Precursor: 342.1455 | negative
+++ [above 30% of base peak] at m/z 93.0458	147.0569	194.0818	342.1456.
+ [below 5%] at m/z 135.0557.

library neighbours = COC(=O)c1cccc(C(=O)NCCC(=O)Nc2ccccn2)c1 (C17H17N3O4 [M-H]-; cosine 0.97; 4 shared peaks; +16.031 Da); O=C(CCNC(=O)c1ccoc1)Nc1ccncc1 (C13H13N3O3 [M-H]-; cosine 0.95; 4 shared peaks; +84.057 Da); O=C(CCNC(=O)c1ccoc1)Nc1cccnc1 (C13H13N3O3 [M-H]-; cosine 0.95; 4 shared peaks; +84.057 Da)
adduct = [M-H]-
formula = C18H21N3O4
smiles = COc1cc(C(=O)NCCC(=O)Nc2ccccn2)cc(OC)c1C
instrument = Bruker timsTOF Pro 2
collision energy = 20/40/60 eV combined
ccs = 195.5
